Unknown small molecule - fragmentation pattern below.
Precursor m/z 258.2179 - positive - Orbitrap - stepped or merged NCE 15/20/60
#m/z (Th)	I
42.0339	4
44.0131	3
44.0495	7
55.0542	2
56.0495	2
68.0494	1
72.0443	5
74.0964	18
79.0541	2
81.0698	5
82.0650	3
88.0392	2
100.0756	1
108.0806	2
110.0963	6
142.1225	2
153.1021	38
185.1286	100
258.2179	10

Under [M+H]+, neutral M equals 258.2179 - 1.0073 = 257.2106 Da.
Only C13H27N3O2 fits within 5 ppm (+1.2 ppm, RDBE 2).
Assigned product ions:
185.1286 C9H17N2O2+, loss of diethylamine (C4H11N)
153.1021 C8H13N2O+, loss of C5H15NO
110.0963 C7H12N+, loss of C6H16N2O2
82.0650 C5H8N+, loss of C8H20N2O2
81.0698 C6H9+, loss of C7H19N3O2
74.0964 C4H12N+, loss of C9H16N2O2
72.0443 C3H6NO+, loss of C10H22N2O
44.0495 C2H6N+, loss of C11H22N2O2
42.0339 C2H4N+, loss of C11H24N2O2
Structural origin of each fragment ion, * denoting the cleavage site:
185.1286 *C(=O)NCC1(COC)CCNCC1
153.1021 *CC1(CNC(*)=O)CCNCC1
110.0963 *CC1(C*)CCNCC1
82.0650 *C1(*)CCNCC1
All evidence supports C13H27N3O2 with the connectivity N1CCC(CNC(=O)N(CC)CC)(COC)CC1.
